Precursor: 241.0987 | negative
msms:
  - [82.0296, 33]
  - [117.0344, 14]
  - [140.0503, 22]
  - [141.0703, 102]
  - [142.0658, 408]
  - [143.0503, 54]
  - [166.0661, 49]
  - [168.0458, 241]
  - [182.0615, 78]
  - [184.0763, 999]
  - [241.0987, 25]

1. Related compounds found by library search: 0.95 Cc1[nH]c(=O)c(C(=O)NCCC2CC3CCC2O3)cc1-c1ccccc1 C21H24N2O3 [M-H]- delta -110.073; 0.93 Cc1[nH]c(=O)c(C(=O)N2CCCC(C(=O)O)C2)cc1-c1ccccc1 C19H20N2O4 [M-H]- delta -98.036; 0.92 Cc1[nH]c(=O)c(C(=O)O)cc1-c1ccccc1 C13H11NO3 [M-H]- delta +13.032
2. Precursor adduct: [M-H]-
3. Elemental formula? C14H14N2O2
4. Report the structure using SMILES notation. c1(-c2cc(C(=O)NC)c(=O)[nH]c2C)ccccc1
5. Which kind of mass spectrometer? Bruker timsTOF Pro 2
6. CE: 40 eV
